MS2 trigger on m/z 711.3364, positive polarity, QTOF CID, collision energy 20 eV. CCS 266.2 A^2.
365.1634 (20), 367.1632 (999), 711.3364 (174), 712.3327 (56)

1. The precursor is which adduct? [2M+Na]+
2. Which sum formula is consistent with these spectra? C19H24N2O4
3. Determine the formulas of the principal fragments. 367.1632 C19H24N2NaO4+
4. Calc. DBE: 9
